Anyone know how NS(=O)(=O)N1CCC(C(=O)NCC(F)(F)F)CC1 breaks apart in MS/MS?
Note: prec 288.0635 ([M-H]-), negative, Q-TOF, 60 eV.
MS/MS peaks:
| m/z | rel. int. |
|---|---|
| 68.996 | 56 |
| 77.966 | 100 |
| 92.050 | 3 |
| 92.052 | 2 |
| 121.077 | 20 |
| 121.081 | 3 |
| 149.072 | 2 |
CCS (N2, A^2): 154.5
